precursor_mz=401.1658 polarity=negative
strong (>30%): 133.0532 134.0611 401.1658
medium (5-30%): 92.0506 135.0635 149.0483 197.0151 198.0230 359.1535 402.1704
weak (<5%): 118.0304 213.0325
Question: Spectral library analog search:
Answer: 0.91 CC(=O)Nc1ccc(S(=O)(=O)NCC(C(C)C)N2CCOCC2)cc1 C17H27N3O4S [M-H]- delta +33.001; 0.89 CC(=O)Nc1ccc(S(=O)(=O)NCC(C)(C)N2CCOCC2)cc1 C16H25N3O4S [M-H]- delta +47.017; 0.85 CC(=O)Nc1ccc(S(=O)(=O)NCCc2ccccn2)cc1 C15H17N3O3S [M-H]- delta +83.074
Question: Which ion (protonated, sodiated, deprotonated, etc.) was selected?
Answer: [M-H]-
Question: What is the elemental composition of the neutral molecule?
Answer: C20H26N4O3S
Question: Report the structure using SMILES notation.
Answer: CC(=O)Nc1ccc(S(=O)(=O)NCCN2CCN(c3ccccc3)CC2)cc1
Question: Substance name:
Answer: N-(4-{[2-(4-phenylpiperazin-1-yl)ethyl]sulfamoyl}phenyl)acetamide
Question: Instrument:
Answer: Bruker timsTOF Pro 2
Question: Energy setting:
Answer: 40 eV
Question: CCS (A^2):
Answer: 192.7
